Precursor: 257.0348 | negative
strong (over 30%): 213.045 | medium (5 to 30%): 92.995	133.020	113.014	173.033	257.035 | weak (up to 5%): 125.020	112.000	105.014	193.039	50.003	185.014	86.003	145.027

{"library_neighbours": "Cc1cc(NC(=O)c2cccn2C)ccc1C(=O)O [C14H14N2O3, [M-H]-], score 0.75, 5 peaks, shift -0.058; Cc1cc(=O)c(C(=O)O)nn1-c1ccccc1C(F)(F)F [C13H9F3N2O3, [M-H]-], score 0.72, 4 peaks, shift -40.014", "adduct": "[M-H]-", "neutral_mass": "258.0428", "candidate_formulas": "C6H12F2N4OS2 (+0.1 ppm), C8H7F5N2O2 (-2.7 ppm), C7H14O8S (+4.4 ppm); 19 CHNOPSFCl formulas within 5 ppm", "formula": "C8H7F5N2O2", "fragments": "213.045 C7H6F5N2-; 173.033 C7H4F3N2-", "groups": "carboxylic acid, pyrazole, trifluoromethyl", "name": "5-(difluoromethyl)-1-ethyl-3-(trifluoromethyl)-1H-pyrazole-4-carboxylic acid", "smiles": "CCn1nc(C(F)(F)F)c(C(=O)O)c1C(F)F", "instrument": "Orbitrap ID-X", "collision_energy": "stepped or merged NCE 15/20/60"}
